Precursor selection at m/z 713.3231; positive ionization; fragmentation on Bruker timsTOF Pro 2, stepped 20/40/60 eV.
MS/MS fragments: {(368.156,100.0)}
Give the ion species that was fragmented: [2M+Na]+
Q: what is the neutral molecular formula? C16H22F3N3O2
